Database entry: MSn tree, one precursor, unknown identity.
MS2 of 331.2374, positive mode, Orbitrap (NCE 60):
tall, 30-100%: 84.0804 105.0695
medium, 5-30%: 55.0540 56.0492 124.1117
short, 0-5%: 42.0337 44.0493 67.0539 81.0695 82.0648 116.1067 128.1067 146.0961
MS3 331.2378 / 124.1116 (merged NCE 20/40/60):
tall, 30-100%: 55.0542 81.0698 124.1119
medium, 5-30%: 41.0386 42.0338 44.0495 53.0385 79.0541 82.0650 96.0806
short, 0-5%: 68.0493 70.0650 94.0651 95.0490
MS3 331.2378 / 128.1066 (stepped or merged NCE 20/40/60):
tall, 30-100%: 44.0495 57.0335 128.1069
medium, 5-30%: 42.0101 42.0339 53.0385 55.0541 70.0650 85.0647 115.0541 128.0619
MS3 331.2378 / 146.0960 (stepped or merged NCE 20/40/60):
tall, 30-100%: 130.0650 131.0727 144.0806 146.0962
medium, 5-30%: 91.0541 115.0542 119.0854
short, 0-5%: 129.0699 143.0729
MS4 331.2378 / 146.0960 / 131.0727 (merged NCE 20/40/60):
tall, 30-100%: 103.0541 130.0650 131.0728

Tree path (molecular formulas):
C20H31N2O2+, minus C12H17NO2 gives C8H14N+
C20H31N2O2+, minus C13H17NO gives C7H14NO+
C20H31N2O2+, minus C10H19NO2 gives C10H12N+, minus CH3 gives C9H9N+
Which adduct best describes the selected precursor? [M+H]+. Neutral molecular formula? C20H30N2O2. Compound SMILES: COC1CCN(C2CCN(C(=O)Cc3cccc(C)c3)CC2)CC1.
